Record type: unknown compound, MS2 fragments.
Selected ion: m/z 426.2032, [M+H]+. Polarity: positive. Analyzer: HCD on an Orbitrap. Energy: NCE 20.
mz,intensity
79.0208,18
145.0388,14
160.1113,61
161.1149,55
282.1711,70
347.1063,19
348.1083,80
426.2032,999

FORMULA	C24H23N7O
SMILES	O=C(c1ccc2nc[nH]c2c1)N1CCN(c2nc(-c3ccccn3)nc3c2CCC3)CC1
